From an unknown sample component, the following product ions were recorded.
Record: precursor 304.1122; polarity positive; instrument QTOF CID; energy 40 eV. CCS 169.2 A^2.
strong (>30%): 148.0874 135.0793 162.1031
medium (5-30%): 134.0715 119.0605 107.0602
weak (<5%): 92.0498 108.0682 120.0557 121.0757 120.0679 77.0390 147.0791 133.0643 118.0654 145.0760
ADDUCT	[M+H]+
NEUTRAL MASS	303.1041
FORMULA	C15H17N3O2S
RDBE	9
GROUPS	tertiary amine, benzene ring, pyrimidine
SMILES	c12ncncc1CCN(CCS(=O)(=O)c1ccccc1)C2
NAME	7-[2-(benzenesulfonyl)ethyl]-5H,6H,7H,8H-pyrido[3,4-d]pyrimidine
